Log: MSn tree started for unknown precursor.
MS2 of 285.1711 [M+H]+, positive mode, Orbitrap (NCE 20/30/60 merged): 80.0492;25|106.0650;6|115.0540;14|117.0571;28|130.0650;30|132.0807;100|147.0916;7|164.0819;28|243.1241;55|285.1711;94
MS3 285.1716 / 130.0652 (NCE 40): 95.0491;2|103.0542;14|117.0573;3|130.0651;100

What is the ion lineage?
C16H21N4O+, minus C7H13N3O gives C9H8N+
Formula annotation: C16H20N4O
Output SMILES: CC(C)Oc1nccnc1N1CCCC1c1cccnc1
